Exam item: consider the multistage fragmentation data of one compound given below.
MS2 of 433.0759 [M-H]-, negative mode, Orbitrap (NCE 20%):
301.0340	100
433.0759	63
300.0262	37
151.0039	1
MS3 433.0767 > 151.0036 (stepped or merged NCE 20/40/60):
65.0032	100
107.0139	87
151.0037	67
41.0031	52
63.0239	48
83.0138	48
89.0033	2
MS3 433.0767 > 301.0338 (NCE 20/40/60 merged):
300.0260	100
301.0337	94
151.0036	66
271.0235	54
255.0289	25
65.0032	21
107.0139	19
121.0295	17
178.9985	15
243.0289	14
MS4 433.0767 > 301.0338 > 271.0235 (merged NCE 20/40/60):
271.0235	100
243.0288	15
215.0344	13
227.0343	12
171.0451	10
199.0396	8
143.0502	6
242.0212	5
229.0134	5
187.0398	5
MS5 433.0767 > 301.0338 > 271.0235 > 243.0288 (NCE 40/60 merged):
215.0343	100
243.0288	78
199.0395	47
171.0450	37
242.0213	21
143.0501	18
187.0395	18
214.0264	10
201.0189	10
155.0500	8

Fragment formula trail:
C20H17O11- -(C5H8O4)-> C15H9O7- -(CH2O)-> C14H7O6- -(CO)-> C13H7O5-
Formula: C20H18O11
Class: Phenylpropanoids and polyketides > Flavonoids > Flavonoid glycosides
Smiles: O=c1c(OC2OC(CO)C(O)C2O)c(-c2ccc(O)c(O)c2)oc2cc(O)cc(O)c12
Name: Avicularin
